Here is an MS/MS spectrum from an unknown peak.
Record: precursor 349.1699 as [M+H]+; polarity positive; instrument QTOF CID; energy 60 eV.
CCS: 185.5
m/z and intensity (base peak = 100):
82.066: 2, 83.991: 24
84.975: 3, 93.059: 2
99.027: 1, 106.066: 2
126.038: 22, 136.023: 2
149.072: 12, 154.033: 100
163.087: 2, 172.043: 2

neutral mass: 348.1620
fragments: 154.033 C7H8NOS+; 149.072 C8H9N2O+; 126.038 C6H8NS+; 83.991 C3H2NS+
formula: C17H24N4O2S
smiles: COc1c(C2CCCN2C(=O)c2csc(C(C)C)n2)c(C)nn1C
